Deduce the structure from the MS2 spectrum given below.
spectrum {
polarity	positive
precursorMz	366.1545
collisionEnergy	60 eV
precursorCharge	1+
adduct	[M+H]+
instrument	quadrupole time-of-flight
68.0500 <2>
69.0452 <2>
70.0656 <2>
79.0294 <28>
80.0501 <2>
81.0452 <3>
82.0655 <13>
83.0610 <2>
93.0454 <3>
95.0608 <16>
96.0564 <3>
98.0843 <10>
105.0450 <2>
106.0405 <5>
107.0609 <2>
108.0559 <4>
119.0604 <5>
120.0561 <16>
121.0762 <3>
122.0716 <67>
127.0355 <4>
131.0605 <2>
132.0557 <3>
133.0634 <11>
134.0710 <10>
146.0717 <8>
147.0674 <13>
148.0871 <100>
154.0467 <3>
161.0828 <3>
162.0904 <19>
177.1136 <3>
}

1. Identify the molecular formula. C17H18F3N5O
2. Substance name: 2-[4-(pyrazin-2-yl)piperazin-1-yl]-N-[2-(trifluoromethyl)phenyl]acetamide
3. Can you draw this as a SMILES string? O=C(CN1CCN(c2cnccn2)CC1)Nc1ccccc1C(F)(F)F
